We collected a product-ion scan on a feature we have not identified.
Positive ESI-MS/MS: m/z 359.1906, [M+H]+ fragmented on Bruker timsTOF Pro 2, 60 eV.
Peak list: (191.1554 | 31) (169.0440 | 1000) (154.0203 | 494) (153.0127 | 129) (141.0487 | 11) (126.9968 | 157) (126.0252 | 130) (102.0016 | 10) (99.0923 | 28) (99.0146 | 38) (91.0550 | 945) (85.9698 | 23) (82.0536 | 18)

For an [M+H]+ ion, the uncharged species has mass 359.1906 - 1.0073 = 358.1833 Da.
We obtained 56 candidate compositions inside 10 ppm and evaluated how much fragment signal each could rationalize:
C16H27FN4O2S -1.5 ppm, 99%
C19H26N4OS +1.7 ppm, 99%
C17H31N2O2PS -3.0 ppm, 99%
C18H31ClN2OS -3.5 ppm, 99%
Equal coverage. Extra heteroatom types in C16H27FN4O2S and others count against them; C19H26N4OS stands (+1.7 ppm, RDBE 9).
The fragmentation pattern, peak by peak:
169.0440 C7H9N2OS+, loss of C12H18N2
154.0203 C6H6N2OS+, loss of C13H21N2
126.9968 C4H3N2OS+, loss of C15H24N2
126.0252 C5H6N2S+, loss of C14H21N2O
91.0550 C7H7+, loss of C12H20N4OS; benzyl/tropylium
Everything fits CC(C)c1cnc(NC(=O)N2CCCN(Cc3ccccc3)CC2)s1, a C19H26N4OS molecule.
